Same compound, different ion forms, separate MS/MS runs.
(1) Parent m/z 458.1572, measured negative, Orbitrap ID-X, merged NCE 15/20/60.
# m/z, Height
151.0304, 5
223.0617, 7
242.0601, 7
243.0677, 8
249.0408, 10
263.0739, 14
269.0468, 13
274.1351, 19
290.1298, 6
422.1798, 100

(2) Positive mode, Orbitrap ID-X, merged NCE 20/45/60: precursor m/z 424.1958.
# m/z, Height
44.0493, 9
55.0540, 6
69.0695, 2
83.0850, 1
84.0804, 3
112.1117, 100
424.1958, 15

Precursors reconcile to 423.1878 from 458.1572 as [M+Cl]-, 423.1885 from 424.1958 as [M+H]+.
Formula	C20H24F3N5O2
Fragments	from the [M+H]+ precursor, 112.1117 C7H14N+, 55.0540 C4H7+, 44.0493 C2H6N+
Smiles	c1(C(F)F)c(C(=O)Nc2cc(NC(=O)CN3CCCCC3C)ccc2F)cnn1C
